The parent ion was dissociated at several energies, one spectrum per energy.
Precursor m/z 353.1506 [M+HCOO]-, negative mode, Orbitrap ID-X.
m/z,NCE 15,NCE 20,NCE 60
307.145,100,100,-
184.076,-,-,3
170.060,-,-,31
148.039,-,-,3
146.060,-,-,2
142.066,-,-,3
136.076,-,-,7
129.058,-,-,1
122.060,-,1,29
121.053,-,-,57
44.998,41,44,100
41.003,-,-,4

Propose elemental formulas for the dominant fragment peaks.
307.145 C19H19N2O2-; 170.060 C11H8NO-; 122.060 C7H8NO-; 121.053 C7H7NO-
What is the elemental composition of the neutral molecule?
C19H20N2O2
SMILES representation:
COc1ccc(C)cc1NC(=O)CCc1cccc2[nH]ccc12
Identify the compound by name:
3-(1H-INDOL-4-YL)-N-(2-METHOXY-5-METHYLPHENYL)PROPANAMIDE
